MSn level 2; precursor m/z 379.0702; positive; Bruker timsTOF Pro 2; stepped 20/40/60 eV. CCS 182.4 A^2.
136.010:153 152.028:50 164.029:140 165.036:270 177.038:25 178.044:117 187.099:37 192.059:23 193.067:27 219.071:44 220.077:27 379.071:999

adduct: [M+H]+
neutral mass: 378.0620
candidate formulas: C16H15FN4O2S2 (+2.3 ppm), C16H24ClO2PS2 (-3.9 ppm), C17H12F2N2O6 (-9.0 ppm); 181 CHNOPSFCl formulas within 10 ppm
formula: C16H15FN4O2S2
smiles: O=S(=O)(c1ccc(F)cc1)N1CCN(c2ncnc3ccsc23)CC1
name: 1-(4-fluorobenzenesulfonyl)-4-{thieno[3,2-d]pyrimidin-4-yl}piperazine
